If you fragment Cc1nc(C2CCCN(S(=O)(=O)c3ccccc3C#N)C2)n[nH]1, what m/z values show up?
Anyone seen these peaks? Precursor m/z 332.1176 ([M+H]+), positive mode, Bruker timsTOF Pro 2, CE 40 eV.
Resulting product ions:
faint [0-5%]: 68.049 [C4H6N+],82.065 [C5H8N+],134.072 [C7H8N3+],148.088 [C8H10N3+],149.095,151.102
moderate [5-30%]: 83.073 [C5H9N+],84.056 [C3H6N3+],97.064,123.079,136.087 [C7H10N3+],137.085,150.103 [C8H12N3+],332.118 [C15H18N5O2S+]
intense [30-100%]: 110.072 [C5H8N3+],165.114 [C8H13N4+]
Ion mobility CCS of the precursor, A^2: 170.3
